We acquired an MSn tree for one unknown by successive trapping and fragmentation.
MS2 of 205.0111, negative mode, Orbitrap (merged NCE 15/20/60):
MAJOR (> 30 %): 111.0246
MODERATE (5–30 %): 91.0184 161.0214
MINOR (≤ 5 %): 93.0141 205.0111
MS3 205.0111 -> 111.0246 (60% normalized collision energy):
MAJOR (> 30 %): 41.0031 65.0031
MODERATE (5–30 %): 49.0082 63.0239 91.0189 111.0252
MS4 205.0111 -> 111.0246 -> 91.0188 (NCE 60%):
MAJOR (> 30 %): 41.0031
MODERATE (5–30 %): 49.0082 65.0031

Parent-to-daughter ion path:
C8H4F3O3- -(C2F2O2)-> C6H4FO- -(FH)-> C6H3O-
1. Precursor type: [M-H]-
2. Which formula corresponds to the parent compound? C8H5F3O3
3. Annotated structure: O=C(O)c1ccc(F)cc1OC(F)F
4. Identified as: 2-(difluoromethoxy)-4-fluorobenzoic acid
